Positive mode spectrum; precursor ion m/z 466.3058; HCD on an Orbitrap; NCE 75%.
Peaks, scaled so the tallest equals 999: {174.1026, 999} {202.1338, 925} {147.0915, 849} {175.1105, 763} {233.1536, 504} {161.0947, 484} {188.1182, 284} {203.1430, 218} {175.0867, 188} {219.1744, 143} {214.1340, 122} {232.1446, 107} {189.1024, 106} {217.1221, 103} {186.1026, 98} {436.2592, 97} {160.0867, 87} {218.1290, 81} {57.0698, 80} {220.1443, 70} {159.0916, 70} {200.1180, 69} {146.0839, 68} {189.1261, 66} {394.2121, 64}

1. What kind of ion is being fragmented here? [M+H]+
2. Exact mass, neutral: 465.2991
3. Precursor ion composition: C28H40N3O3+
4. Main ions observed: 233.1536 C15H21O2+; 203.1430 C14H19O+; 202.1338 C12H16N3+; 188.1182 C11H14N3+; 175.1105 C10H13N3+; 174.1026 C10H12N3+; 161.0947 C9H11N3+; 147.0915 C9H11N2+
5. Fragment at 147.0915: C9H11N2+
6. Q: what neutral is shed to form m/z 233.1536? C13H19N3O
7. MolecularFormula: C28H39N3O3
8. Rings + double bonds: 11
9. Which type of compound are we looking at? Organooxygen compounds / Carbonyl compounds
10. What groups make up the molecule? ketone, phenol, alcohol, benzene ring, imidazole
11. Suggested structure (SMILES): Cc1cc2nc(NCCCO)n(CC(=O)c3cc(C(C)(C)C)c(O)c(C(C)(C)C)c3)c2cc1C
